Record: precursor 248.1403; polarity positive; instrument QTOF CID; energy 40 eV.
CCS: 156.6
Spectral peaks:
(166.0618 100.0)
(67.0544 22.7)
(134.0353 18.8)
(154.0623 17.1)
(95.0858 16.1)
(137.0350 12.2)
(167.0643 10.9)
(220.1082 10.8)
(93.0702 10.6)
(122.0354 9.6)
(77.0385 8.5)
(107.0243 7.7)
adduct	[M+H]+
formula	C13H17N3O2
smiles	COC(=O)c1cnc(N2CCCC23CCC3)nc1
name	methyl 2-{5-azaspiro[3.4]octan-5-yl}pyrimidine-5-carboxylate
